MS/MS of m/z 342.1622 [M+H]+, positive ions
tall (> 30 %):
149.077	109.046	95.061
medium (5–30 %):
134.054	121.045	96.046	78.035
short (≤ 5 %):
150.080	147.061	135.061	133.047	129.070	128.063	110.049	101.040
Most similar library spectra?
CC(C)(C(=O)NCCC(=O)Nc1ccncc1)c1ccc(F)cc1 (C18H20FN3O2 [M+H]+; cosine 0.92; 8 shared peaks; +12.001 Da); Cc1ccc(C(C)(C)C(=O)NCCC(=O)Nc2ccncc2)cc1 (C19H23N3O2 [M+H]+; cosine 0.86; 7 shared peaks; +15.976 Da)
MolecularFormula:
C19H20FN3O2
MS2 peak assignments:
149.077 C10H10F+; 134.054 C9H7F+; 129.070 C10H9+; 121.045 C8H6F+; 109.046 C7H6F+
Key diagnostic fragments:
109.046 = fluorobenzyl
Annotated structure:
O=C(CCNC(=O)C1(c2cccc(F)c2)CCC1)Nc1ccncc1
MS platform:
Bruker timsTOF Pro 2
Collision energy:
60 eV
Collision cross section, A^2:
181.4
